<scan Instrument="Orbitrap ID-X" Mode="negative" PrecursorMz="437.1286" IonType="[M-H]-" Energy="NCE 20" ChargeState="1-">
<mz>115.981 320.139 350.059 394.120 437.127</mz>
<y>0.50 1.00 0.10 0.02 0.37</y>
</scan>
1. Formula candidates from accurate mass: C22H22N4O4S (-0.7 ppm), C16H27ClF4N2O3S (-1.9 ppm), C15H24F5N2O5P (+3.6 ppm); 131 CHNOPSFCl formulas within 5 ppm
2. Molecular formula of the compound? C22H22N4O4S
3. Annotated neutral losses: C4H9NO (morpholine) to 350.059
4. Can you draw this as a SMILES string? O=C1Nc2ccc(CN3C(=O)CSC3=O)cc2C1=Cc1cc(CN2CCOCC2)c[nH]1
